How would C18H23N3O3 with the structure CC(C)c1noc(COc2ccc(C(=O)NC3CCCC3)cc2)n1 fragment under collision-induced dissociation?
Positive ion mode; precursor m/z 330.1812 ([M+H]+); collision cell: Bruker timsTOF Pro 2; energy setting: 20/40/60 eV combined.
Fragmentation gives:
'330.1821': 100; '150.0552': 34; '103.0181': 34; '107.0493': 24; '245.0924': 19; '262.1193': 16; '77.0388': 15; '120.0447': 12; '79.0544': 12; '218.1180': 12; '121.0286': 11; '75.0231': 7
Ion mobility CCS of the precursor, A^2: 191.8
